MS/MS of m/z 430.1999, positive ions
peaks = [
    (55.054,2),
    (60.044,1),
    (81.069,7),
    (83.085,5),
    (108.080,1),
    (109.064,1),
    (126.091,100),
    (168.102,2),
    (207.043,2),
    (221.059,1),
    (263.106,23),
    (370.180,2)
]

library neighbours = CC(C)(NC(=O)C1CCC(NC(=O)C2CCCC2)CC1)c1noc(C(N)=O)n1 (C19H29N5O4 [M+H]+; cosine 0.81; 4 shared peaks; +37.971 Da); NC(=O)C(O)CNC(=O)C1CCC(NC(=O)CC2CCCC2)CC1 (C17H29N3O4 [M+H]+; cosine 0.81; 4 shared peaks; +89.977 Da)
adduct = [M+H]+
neutral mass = 429.1932
candidate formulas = C17H29Cl2N9 (+0.8 ppm), C16H29F2N3O8 (+0.8 ppm), C22H28ClN5O2 (-1.2 ppm), C18H37FNO3PS2 (-2.4 ppm), C15H27N9O4S (+4.5 ppm); 57 CHNOPSFCl formulas within 5 ppm
formula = C22H28ClN5O2
fragments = 263.106 C13H16ClN4+, 126.091 C7H12NO+, 81.069 C6H9+
groups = amide; pyridine; pyrazole; aryl chloride
smiles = CC(=O)NC1CCCC(C(=O)Nc2cc(-c3cnn4c3CC(C)(C)C4)c(Cl)cn2)C1
instrument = Orbitrap ID-X
collision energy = NCE 60%
